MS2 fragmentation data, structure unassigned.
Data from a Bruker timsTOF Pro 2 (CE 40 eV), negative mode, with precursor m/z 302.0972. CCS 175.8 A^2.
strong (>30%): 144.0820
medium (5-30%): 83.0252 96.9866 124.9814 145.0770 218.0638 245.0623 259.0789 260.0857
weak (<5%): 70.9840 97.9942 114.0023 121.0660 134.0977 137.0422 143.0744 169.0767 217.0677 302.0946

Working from [M-H]-: M = 302.0972 + 1.0073 = 303.1045 Da.
Within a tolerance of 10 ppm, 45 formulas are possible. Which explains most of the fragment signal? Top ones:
C15H17N3O2S +1.1 ppm, 100%
C8H20ClFN5O2P +5.8 ppm, 94%
C8H14FN9OS +6.2 ppm, 100%
C7H16ClF2N7O2 +7.5 ppm, 95%
Rather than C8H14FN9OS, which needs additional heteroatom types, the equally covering C15H17N3O2S is selected (+1.1 ppm, RDBE 9).
Identify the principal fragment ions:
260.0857 C13H14N3OS-, loss of ketene (C2H2O)
144.0820 C10H10N-, loss of C5H6N2O2S
124.9814 C4HN2OS-, loss of C11H15NO
114.0023 C4H4NOS-, loss of C11H12N2O
96.9866 C3HN2S-, loss of C12H15NO2
Substructures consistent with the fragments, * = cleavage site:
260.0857 *Nc1nc(C(=O)N(C)c2cc(C)cc(C)c2)cs1
114.0023 *C(=O)c1csc(*)n1
96.9866 *Nc1nc(*)cs1
The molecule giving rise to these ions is CC(=O)Nc1nc(C(=O)N(C)c2cc(C)cc(C)c2)cs1 (C15H17N3O2S).
